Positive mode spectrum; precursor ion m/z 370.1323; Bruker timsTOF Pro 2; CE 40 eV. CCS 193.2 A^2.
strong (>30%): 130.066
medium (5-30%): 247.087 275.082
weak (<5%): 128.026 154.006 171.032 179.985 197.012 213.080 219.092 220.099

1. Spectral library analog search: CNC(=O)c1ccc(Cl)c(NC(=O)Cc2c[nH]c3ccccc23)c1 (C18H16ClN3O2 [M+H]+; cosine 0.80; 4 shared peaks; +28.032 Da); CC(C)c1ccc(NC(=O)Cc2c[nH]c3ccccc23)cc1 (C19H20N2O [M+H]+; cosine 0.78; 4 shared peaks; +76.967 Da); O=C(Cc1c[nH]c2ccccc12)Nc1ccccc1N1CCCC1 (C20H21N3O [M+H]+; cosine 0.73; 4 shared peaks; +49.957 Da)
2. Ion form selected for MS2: [M+H]+
3. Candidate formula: C20H20ClN3O2
4. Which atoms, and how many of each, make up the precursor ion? C20H21ClN3O2+
5. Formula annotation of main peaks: 275.082 C17H11N2O2+, 247.087 C16H11N2O+, 220.099 C15H12N2+, 130.066 C9H8N+, 128.026 C6H7ClN+
6. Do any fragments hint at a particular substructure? 130.066 = indolylmethyl (quinolinium)
7. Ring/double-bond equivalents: 12
8. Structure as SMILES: C(=O)(Cc1c[nH]c2ccccc12)Nc1cc(C(=O)NC(C)C)ccc1Cl
9. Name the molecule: 4-chloro-3-[2-(1H-indol-3-yl)acetamido]-N-(propan-2-yl)benzamide
